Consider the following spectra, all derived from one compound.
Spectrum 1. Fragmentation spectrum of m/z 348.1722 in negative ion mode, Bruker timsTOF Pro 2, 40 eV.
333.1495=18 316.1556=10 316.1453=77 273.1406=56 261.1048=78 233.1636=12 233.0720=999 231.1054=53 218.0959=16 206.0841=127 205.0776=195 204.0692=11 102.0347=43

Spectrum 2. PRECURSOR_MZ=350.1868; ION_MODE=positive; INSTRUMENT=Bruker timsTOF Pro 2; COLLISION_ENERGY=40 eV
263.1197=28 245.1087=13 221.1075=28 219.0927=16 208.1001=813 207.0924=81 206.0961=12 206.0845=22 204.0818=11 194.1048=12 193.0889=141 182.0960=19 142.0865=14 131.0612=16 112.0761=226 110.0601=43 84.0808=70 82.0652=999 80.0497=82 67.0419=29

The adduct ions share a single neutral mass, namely 349.1795 from 348.1722 as [M-H]-, 349.1795 from 350.1868 as [M+H]+.
Q: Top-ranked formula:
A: C21H23N3O2
Q: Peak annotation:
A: from the [M-H]- precursor, 316.1453 C20H18N3O-; 261.1048 C17H13N2O-; 233.0720 C15H9N2O-; 206.0841 C14H10N2-; 205.0776 C14H9N2-
Q: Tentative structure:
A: C1CN(OC)CCC1C(=O)Nc1c(-c2ccccc2)[nH]c2ccccc12
